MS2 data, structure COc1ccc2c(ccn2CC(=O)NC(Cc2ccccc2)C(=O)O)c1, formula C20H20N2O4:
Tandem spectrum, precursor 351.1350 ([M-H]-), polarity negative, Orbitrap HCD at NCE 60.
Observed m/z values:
LARGE, > 30 %: 41.998; 72.008; 131.037; 147.044
MEDIUM, 5–30 %: 91.054; 144.044; 146.060; 164.070
SMALL, ≤ 5 %: 103.054; 118.065
